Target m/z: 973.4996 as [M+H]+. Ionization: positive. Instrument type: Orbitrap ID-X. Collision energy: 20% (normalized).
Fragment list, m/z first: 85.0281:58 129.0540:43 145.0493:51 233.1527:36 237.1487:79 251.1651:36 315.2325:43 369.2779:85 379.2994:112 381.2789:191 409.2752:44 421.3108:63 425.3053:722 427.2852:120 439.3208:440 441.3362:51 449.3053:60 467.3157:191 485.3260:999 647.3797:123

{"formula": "C48H76O20", "smiles": "C=C(C)C1CCC2(C(=O)OC3OC(COC4OC(CO)C(OC5OC(C)C(O)C(O)C5O)C(O)C4O)C(O)C(O)C3O)CCC3(C)C(CC(O)C4C5(C)C(CC(=O)O)OC(C)(C)C5CCC43C)C12", "name": "Isochiisanoside"}
